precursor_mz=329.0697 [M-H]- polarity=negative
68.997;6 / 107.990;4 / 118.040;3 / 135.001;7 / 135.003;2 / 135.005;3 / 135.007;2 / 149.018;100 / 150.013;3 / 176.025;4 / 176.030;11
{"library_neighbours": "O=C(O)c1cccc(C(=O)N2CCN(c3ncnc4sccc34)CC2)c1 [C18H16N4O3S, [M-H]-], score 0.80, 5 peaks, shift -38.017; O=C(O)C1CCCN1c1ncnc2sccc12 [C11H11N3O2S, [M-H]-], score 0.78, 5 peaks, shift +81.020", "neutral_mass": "330.0762", "candidate_formulas": "C16H15N2O4P (+0.1 ppm), C13H13F3N4OS (+2.3 ppm), C11H17ClF2N2O5 (-7.4 ppm), C9H16ClFN4O6 (+8.3 ppm), C17H14O7 (+9.2 ppm); 83 CHNOPSFCl formulas within 10 ppm", "formula": "C13H13F3N4OS", "groups": "amide; pyrrolidine; thiophene; pyrimidine; trifluoromethyl", "smiles": "O=C(NCC(F)(F)F)C1CCCN1c1ncnc2ccsc12", "instrument": "Bruker timsTOF Pro 2", "collision_energy": "60 eV", "ccs": "166.3"}
